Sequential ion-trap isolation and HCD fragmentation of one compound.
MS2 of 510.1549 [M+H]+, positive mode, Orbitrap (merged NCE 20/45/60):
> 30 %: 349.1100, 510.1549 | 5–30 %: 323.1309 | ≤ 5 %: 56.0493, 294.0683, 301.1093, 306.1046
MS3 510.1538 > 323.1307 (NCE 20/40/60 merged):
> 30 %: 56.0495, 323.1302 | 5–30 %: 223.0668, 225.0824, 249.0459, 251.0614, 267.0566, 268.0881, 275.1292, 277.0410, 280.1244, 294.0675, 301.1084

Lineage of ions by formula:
C26H20F4N5O2+ -(C8H4F3NO)-> C18H16FN4O+
FORMULA: C26H19F4N5O2
SMILES: Cc1cnc(-c2ccc(-c3ccc(NC(=O)Nc4cccc(C(F)(F)F)c4)cc3F)c3c2C(=O)NC3)[nH]1
